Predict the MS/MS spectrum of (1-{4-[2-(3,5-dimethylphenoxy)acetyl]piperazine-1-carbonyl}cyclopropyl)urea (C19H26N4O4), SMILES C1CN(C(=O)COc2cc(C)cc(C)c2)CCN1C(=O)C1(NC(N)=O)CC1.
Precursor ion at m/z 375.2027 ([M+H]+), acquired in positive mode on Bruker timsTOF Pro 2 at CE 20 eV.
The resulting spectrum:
249.161 100
332.199 17
358.177 10
375.204 7
127.051 7
Ion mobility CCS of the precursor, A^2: 179.5
